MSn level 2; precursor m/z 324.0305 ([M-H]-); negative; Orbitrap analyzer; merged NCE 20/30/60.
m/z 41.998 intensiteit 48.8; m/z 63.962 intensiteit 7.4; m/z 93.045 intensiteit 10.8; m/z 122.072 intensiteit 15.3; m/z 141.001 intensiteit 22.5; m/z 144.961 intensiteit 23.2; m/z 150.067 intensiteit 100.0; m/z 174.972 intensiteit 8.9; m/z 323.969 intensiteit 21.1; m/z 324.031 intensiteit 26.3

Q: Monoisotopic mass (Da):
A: 325.0385
Q: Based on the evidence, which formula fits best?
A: C14H13Cl2N3O2
Q: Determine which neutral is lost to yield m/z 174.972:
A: C7H7N3O
Q: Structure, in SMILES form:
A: O=C(C(O)c1cc(Cl)cc(Cl)c1)N1CCc2[nH]ncc2C1
